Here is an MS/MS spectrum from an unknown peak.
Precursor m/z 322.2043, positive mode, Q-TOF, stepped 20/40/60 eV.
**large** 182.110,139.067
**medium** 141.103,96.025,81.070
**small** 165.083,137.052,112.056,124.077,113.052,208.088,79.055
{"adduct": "[M+H]+", "neutral_mass": "321.1965", "precursor_ion": "C16H25FN5O+", "fragments": "182.110 C9H13FN3+, 165.083 C9H10FN2+, 141.103 C7H13N2O+, 139.067 C7H8FN2+, 137.052 C7H6FN2+, 96.025 C5H3FN+, 81.070 C6H9+", "formula": "C16H24FN5O", "rdbe": "7", "groups": "primary amine, aniline nitrogen, urea, pyridine, piperazine, aryl fluoride", "smiles": "NCC1CCC(NC(=O)N2CCN(c3ccc(F)cn3)CC2)C1", "name": "N-[3-(aminomethyl)cyclopentyl]-4-(5-fluoropyridin-2-yl)piperazine-1-carboxamide"}
